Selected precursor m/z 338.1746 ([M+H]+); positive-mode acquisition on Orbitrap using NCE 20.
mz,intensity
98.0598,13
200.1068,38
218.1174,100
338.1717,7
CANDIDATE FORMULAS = C13H24F5NO3 (-0.9 ppm), C21H23NO3 (-1.4 ppm), C13H25ClFN5O2 (-2.2 ppm), C8H22F3N7O4 (-3.6 ppm), C18H24FNO4 (-4.8 ppm); 20 CHNOPSFCl formulas within 5 ppm
FORMULA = C21H23NO3
SMILES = C(=O)(CC1C(O)CC(CC(=O)c2ccccc2)N1C)c1ccccc1
